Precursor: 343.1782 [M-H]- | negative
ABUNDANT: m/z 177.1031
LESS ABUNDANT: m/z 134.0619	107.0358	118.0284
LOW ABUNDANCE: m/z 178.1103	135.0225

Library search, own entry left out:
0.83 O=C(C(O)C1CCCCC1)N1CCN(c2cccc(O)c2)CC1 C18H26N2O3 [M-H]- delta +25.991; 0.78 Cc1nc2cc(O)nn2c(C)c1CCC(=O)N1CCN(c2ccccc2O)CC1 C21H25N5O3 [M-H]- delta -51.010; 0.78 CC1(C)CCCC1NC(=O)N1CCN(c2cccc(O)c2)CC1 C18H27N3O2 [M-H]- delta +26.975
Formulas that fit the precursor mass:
C17H32Cl2F2 (+1.6 ppm), C18H24N4O3 (+1.8 ppm), C13H22F2N8O (-8.7 ppm), C15H25F5N2O (-9.4 ppm); 43 CHNOPSFCl formulas within 10 ppm
What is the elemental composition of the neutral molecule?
C18H24N4O3
Compound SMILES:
CC(C)c1noc(CCC(=O)N2CCN(c3ccccc3O)CC2)n1
Which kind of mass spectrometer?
Bruker timsTOF Pro 2
Energy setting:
40 eV
Collision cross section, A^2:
187.7
